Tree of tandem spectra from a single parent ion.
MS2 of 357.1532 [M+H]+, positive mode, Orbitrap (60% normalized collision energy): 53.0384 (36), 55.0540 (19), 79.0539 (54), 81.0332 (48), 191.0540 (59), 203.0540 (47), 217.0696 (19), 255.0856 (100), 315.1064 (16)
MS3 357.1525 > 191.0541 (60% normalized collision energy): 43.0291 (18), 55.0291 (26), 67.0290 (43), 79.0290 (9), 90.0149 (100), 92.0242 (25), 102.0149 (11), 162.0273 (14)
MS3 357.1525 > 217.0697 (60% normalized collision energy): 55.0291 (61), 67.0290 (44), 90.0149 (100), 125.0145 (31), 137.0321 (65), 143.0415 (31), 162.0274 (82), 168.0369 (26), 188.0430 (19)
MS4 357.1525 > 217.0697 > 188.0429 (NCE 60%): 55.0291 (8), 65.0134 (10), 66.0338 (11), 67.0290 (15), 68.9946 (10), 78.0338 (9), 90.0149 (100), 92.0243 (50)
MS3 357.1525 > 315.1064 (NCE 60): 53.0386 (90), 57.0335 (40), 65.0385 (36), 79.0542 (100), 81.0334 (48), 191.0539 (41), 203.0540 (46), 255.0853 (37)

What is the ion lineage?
C16H20F3N4O2+ -(C10H14O2)-> C6H6F3N4+
C16H20F3N4O2+ -(C8H12O2)-> C8H8F3N4+ -(CH3N)-> C7H5F3N3+
C16H20F3N4O2+ -(C3H6)-> C13H14F3N4O2+
State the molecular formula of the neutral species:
C16H19F3N4O2
Class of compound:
Organonitrogen compounds / Amines
Assigned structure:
CC1CCN1c1nc(N2CC3C(CC(=O)O)C3C2)cc(C(F)(F)F)n1
Name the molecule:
Ketohexokinase inhibitor 1
